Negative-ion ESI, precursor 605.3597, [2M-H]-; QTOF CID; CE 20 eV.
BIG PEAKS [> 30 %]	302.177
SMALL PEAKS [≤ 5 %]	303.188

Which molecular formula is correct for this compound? C18H25NO3.
